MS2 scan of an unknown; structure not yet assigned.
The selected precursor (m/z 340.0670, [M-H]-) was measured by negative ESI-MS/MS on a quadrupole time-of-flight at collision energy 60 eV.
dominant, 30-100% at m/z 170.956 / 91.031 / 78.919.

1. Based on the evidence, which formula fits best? C14H20BrN3O2
2. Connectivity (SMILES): CC1(C)CC(NC(=O)Nc2ccncc2Br)C(C)(C)O1
3. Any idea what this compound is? 1-(3-bromopyridin-4-yl)-3-(2,2,5,5-tetramethyloxolan-3-yl)urea
